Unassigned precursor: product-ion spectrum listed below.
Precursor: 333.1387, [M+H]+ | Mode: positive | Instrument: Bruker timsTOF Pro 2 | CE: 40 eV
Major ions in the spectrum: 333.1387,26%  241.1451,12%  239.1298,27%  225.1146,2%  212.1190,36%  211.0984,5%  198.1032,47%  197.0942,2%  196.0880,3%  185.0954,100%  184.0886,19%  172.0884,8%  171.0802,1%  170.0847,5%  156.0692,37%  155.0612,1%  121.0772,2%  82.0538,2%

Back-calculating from [M+H]+, 333.1387 - 1.0073 yields a neutral mass of 332.1314 Da.
We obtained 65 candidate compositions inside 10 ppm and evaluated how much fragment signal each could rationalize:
C13H21FN4O3S -1.3 ppm, 100%
C11H15F3N8O -2.0 ppm, 100%
C16H20N4O2S +2.2 ppm, 100%
C14H25N2O3PS -2.8 ppm, 100%
The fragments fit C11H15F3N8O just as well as C16H20N4O2S, but the true formula is C16H20N4O2S (+2.2 ppm, RDBE 9).
What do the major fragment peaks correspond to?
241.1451 C14H17N4+, loss of C2H4O2S
239.1298 C14H15N4+, loss of C2H6O2S
212.1190 C13H14N3+, loss of C3H7NO2S
198.1032 C12H12N3+, loss of C4H9NO2S
156.0692 C10H8N2+, loss of C6H13N2O2S
Fragmentation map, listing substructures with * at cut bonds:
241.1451 *N1CCN(c2ccnc(-c3ccccc3)n2)CC1
239.1298 *N1CCN(c2ccnc(-c3ccccc3)n2)CC1
156.0692 *c1ccnc(-c2ccccc2)n1
Here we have 4-[4-(ethanesulfonyl)piperazin-1-yl]-2-phenylpyrimidine, C16H20N4O2S, whose SMILES is CCS(=O)(=O)N1CCN(c2ccnc(-c3ccccc3)n2)CC1.
